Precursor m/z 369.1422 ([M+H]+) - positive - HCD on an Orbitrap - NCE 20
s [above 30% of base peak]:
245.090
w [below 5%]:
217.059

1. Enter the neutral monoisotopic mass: 368.1348
2. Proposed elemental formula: C18H19F3N2O3
3. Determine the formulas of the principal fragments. 245.090 C11H12F3N2O+
4. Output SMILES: FC(F)(F)c1cc(C2CC2)nn(CCCOc2ccc(OC)cc2)c1=O
